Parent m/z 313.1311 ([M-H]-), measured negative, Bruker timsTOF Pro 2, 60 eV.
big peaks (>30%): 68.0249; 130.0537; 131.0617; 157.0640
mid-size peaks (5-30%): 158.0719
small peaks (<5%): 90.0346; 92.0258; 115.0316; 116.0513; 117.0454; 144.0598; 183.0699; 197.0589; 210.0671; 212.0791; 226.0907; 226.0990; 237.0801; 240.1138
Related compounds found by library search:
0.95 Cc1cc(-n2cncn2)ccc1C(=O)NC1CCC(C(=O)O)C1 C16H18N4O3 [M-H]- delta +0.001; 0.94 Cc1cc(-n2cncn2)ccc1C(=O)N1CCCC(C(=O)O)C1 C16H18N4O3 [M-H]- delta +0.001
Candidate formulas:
C16H18N4O3 (+1.5 ppm), C10H24Cl2N6O (-1.6 ppm), C13H28ClO4P (-9.5 ppm); 40 CHNOPSFCl formulas within 10 ppm
Write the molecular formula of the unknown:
C16H18N4O3
Connectivity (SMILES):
n1(-c2ccc(C(=O)NC3(C(=O)O)CCCC3)c(C)c2)cncn1
